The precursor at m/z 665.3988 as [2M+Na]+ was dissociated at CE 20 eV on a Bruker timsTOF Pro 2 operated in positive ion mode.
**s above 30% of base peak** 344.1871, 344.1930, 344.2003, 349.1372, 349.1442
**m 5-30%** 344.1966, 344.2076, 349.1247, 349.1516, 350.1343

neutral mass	321.2052
formula	C17H27N3O3
rdbe	6
